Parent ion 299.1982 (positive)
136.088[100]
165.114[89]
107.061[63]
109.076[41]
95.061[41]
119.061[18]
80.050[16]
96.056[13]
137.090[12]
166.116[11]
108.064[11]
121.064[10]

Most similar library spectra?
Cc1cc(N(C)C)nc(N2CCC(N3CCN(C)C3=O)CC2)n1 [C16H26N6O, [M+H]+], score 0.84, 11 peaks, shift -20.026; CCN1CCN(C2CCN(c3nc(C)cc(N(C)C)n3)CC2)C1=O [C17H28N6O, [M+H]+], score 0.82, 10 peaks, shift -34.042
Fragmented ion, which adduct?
[M+H]+
Provide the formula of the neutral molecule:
C16H22N6
What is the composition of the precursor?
C16H23N6+
Key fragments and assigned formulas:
165.114 C8H13N4+, 136.088 C7H10N3+, 121.064 C6H7N3+, 119.061 C7H7N2+, 109.076 C6H9N2+, 107.061 C6H7N2+, 95.061 C5H7N2+
Structural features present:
imidazole; pyrimidine
Putative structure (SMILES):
Cc1cc(N(C)C)nc(N2CCc3c(ncn3C3CC3)C2)n1
MS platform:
Bruker timsTOF Pro 2
Energy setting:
60 eV
CCS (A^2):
176.3
